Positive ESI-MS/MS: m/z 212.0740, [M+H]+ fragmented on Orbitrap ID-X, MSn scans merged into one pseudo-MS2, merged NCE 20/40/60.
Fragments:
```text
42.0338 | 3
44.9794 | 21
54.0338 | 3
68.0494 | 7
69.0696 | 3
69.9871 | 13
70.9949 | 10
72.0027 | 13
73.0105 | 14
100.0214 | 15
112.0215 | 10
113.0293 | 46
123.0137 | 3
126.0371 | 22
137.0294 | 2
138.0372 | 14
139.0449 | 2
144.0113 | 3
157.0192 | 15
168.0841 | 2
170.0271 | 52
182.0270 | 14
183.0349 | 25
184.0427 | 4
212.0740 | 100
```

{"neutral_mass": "211.0667", "formula": "C10H13NO2S", "fragments": "183.0349 C8H9NO2S+; 170.0271 C7H8NO2S+; 126.0371 C6H8NS+; 113.0293 C5H7NS+; 100.0214 C4H6NS+", "rdbe": "5", "smiles": "Cc1nc(C2CCCC2)sc1C(=O)O"}
